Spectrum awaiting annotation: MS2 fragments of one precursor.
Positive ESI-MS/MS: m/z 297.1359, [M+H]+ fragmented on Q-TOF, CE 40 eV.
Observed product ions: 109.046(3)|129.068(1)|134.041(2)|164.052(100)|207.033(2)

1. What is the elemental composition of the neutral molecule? C13H17FN4O3
2. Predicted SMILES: CCNC(=O)NC(=O)CNc1cc(C(N)=O)cc(F)c1C
